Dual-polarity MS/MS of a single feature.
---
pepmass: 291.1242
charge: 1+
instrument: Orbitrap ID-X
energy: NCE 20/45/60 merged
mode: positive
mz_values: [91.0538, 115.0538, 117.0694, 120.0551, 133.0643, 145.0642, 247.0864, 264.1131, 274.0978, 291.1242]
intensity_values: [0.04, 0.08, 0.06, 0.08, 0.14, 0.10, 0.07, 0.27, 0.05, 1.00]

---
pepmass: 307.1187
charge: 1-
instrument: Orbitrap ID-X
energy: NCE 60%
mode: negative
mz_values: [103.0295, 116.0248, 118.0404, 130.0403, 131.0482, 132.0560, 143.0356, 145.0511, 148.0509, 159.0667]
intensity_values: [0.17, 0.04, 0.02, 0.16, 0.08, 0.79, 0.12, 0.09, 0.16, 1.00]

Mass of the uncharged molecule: 308.1275 from 291.1242 as [M+H-H2O]+, 308.1260 from 307.1187 as [M-H]-.
1. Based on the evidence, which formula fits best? C17H16N4O2
2. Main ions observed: from the [M+H-H2O]+ precursor, 264.1131 C16H14N3O+; 145.0642 C10H9O+; 133.0643 C9H9O+; 117.0694 C9H9+; 115.0538 C9H7+
3. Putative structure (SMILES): OC(CNc1ncnc2ncccc12)c1ccc2c(c1)CCO2
